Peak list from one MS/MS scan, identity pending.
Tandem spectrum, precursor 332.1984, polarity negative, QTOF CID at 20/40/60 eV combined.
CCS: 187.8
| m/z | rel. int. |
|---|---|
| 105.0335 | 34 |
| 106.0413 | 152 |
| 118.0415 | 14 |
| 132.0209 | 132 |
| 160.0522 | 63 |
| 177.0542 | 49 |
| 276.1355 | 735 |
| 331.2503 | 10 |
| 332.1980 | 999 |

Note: [M-H]- assumed; M = 332.1984 + 1.0073 = 333.2057 Da.
Mass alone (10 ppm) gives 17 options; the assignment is C18H27N3O3, error +1.3 ppm, RDBE 7.
Explained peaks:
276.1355 C14H18N3O3-, loss of butene (C4H8)
160.0522 C8H6N3O-, loss of C10H20O2
132.0209 C6H2N3O-, loss of C12H24O2
106.0413 C5H4N3-, loss of C13H22O3
Structural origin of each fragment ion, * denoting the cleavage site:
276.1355 *n1cc(C#N)cc1NC(=O)C(C)OCC1CCCCO1
160.0522 *C(C)C(=O)Nc1cc(C#N)cn1*
132.0209 *C(=O)Nc1cc(C#N)cn1*
106.0413 *Nc1cc(C#N)cn1*
The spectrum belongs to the C18H27N3O3 compound CC(OCC1CCCCO1)C(=O)Nc1cc(C#N)cn1C(C)(C)C.
